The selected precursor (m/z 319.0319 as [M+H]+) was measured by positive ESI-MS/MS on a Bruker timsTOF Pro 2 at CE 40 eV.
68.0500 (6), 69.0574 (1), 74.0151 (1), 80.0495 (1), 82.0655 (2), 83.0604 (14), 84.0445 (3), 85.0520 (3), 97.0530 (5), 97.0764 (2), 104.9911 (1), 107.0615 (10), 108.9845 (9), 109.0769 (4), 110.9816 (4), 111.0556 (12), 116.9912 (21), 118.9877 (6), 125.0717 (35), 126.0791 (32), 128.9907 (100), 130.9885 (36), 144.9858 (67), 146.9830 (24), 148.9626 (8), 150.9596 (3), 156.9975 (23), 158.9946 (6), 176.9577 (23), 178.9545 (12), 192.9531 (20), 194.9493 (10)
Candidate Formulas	C12H12ClFN2O3S (+1.6 ppm), C11H11ClN2O7 (-2.7 ppm), C12H15Cl2F3S (+7.1 ppm); 94 CHNOPSFCl formulas within 10 ppm
Formula	C12H12ClFN2O3S
Rdbe	7
Name	2-chloro-N-(3,5-dimethyl-1,2-oxazol-4-yl)-6-fluoro-N-methylbenzene-1-sulfonamide
Smiles	Cc1noc(C)c1N(C)S(=O)(=O)c1c(F)cccc1Cl
